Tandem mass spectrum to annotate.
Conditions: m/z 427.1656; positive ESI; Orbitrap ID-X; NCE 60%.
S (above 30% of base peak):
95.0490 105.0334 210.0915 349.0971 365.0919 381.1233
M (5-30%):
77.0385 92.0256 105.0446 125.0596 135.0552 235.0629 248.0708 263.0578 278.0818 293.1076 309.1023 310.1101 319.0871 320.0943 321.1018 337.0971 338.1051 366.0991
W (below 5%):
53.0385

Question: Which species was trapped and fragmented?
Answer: [M+H]+
Question: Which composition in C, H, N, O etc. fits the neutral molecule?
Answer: C26H22N2O4
Question: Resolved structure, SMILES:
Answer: CCOC(=O)c1nn(-c2cccc(OC)c2)c(-c2ccccc2)c1C(=O)c1ccccc1
